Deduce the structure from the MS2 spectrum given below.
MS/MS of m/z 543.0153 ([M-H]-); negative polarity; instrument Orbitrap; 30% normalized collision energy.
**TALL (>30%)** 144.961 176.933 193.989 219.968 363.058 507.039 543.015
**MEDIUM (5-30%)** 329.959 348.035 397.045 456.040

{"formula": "C23H17Cl2F3N2O4S", "smiles": "COc1cc2c(cc1OC)CN(C(=O)c1c(Sc3c(Cl)cccc3Cl)cc(C(F)(F)F)[nH]c1=O)C2"}
